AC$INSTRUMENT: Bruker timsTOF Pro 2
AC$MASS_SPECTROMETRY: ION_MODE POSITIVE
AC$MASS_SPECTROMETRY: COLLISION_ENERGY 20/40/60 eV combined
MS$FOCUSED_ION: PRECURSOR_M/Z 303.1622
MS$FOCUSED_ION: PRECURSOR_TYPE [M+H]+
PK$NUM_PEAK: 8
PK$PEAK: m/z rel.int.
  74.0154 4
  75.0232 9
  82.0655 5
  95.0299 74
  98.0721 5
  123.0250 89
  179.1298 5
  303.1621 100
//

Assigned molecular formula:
C16H19FN4O
Proposed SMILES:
CCn1cnnc1C1CCN(C(=O)c2cccc(F)c2)CC1
